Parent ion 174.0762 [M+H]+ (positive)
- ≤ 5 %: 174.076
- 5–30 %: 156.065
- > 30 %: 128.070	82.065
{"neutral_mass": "173.0688", "candidate_formulas": "C7H11NO4 (+0.7 ppm)", "formula": "C7H11NO4", "fragments": "156.065 C7H10NO3+; 128.070 C6H10NO2+; 82.065 C5H8N+", "class": "Amino acids, peptides, and analogues", "name": "trans-ACPD", "smiles": "NC1(C(=O)O)CCC(C(=O)O)C1", "instrument": "Orbitrap ID-X", "collision_energy": "NCE 30"}
